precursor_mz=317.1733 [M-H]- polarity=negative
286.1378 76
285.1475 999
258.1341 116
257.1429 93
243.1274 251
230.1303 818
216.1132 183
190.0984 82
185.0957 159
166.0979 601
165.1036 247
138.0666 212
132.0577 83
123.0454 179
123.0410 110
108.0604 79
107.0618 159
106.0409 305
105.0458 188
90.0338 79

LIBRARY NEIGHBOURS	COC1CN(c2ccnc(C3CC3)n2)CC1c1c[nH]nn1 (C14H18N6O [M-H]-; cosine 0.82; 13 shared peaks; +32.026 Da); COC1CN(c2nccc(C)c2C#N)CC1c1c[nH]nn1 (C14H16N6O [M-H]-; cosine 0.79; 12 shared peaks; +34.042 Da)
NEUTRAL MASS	318.1804
FORMULA	C15H22N6O2
PRECURSOR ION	C15H21N6O2-
RDBE	8
GROUPS	methoxy, pyrrolidine, pyrimidine
SMILES	CCOCc1nc(C)cc(N2CC(OC)C(c3c[nH]nn3)C2)n1
INSTRUMENT	Bruker timsTOF Pro 2
COLLISION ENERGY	40 eV
CCS	189.0
